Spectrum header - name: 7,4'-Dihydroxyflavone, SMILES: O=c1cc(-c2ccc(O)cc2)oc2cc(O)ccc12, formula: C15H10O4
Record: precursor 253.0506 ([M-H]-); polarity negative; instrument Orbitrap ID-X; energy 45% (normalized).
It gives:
        mz          I        ion
--------------------------------
    89.039          2
    91.018         19     C6H3O-
   117.034        100     C8H5O-
   133.029         16    C8H5O2-
   135.008         23
   153.019         10
   180.057          3
   197.060          2
   208.052          4   C14H8O2-
   209.060          3   C14H9O2-
   211.040          2
   224.047          5
   225.055          3   C14H9O3-
   253.050         34   C15H9O4-
